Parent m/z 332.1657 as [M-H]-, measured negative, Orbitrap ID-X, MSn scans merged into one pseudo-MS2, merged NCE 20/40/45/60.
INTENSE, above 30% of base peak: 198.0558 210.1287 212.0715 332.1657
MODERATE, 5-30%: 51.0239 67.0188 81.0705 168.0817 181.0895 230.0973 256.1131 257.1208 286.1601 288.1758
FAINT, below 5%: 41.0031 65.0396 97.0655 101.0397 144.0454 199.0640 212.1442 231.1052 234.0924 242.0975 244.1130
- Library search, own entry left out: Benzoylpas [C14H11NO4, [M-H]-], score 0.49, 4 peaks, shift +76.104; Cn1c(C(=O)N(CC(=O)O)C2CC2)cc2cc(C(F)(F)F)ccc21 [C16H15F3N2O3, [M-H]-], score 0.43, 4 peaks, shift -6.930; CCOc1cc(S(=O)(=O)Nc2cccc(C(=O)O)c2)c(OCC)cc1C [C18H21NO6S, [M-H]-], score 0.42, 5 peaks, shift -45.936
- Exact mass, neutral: 333.1729
- Top-ranked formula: C22H23NO2
- Sum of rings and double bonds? 12
- SMILES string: CCCCc1c(O)cc(-c2ccccc2)n(Cc2ccccc2)c1=O
